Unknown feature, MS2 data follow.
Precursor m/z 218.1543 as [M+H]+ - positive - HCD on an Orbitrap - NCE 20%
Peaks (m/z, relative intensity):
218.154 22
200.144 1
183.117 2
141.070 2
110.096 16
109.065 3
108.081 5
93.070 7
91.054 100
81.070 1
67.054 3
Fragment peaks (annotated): 110.096 C7H12N+; 108.081 C7H10N+; 93.070 C7H9+; 91.054 C7H7+; 67.054 C5H7+
Ion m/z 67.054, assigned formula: C5H7+
Which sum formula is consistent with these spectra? C14H19NO
How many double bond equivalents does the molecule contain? 6
Molecular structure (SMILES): NC1C2CCCC2C1OCc1ccccc1
Q: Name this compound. 7-(benzyloxy)bicyclo[3.2.0]heptan-6-amine
